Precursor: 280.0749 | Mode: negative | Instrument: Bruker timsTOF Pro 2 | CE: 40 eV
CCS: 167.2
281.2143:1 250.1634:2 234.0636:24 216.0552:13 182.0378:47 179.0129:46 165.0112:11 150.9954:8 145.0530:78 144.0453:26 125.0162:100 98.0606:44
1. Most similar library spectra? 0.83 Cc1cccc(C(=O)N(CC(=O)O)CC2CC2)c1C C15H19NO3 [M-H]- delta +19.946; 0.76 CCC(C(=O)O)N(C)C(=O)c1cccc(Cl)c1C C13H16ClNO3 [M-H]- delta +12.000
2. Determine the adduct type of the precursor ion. [M-H]-
3. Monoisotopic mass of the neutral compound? 281.0819
4. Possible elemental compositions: C14H16ClNO3 (+1.1 ppm), C6H14F3N3O6 (-4.6 ppm), C10H9F2N7O (-5.3 ppm); 31 CHNOPSFCl formulas within 10 ppm
5. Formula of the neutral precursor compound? C14H16ClNO3
6. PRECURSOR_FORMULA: C14H15ClNO3-
7. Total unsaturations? 7
8. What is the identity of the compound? 2-[1-(3-chloro-2-methylphenyl)-N-(cyclopropylmethyl)formamido]acetic acid
9. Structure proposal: Cc1c(Cl)cccc1C(=O)N(CC(=O)O)CC1CC1
